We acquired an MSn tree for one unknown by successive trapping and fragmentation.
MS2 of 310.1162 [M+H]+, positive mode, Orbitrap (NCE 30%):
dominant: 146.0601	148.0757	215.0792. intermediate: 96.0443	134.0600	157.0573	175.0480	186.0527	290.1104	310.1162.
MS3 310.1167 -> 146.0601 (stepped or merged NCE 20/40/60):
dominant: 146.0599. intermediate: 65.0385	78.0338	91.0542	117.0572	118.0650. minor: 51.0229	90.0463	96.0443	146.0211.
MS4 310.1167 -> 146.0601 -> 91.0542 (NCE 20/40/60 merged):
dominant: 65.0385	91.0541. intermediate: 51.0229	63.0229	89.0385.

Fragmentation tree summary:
C15H15F3N3O+ -(C6H7F3N2)-> C9H8NO+ -(C2HNO)-> C7H7+
FORMULA	C15H14F3N3O
SMILES	c1(OCC2CN(c3ncccc3C(F)(F)F)C2)cccnc1
